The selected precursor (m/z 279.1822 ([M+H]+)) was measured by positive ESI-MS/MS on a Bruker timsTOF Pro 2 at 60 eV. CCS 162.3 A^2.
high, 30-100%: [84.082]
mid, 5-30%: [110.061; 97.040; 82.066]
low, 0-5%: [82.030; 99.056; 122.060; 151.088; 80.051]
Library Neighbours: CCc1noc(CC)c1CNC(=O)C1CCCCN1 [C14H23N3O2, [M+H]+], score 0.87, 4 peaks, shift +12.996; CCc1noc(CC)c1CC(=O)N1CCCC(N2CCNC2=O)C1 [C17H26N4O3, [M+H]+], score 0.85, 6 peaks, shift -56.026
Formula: C14H22N4O2
Fragments: 110.061 C6H8NO+, 97.040 C4H5N2O+, 84.082 C5H10N+
Groups: amide, secondary amine, piperidine
Smiles: Cc1nonc1CC(=O)N1CCC(NC2CCC2)CC1
